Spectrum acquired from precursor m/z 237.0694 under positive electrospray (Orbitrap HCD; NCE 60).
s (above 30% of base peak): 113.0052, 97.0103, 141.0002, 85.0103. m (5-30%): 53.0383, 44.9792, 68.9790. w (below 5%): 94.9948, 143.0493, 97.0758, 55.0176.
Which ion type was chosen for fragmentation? [M+H]+. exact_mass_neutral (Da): 236.0619. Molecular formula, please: C11H12N2O2S. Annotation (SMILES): Cc1cc(C)n(Cc2ccc(C(=O)O)s2)n1.
